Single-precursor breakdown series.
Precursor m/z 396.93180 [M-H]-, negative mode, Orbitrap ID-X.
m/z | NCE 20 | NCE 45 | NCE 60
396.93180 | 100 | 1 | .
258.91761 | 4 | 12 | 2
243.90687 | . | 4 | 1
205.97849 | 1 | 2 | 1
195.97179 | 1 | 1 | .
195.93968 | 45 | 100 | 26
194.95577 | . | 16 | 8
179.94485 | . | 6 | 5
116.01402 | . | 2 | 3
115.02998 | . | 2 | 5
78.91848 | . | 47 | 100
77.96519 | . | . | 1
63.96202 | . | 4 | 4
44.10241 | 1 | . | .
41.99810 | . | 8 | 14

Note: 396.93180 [C14H10BrN2O3S2-] is the top peak at low CE, replaced by 78.91848 [Br-] once the energy is high.
Question: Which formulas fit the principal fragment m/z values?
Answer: 258.91761 C7H4BrN2O2S-; 78.91848 Br-; 41.99810 CNO-
Question: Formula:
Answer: C14H11BrN2O3S2
Question: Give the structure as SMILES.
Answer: Cc1sccc1CC(=O)NS(=O)(=O)c1cc(Br)cc(C#N)c1
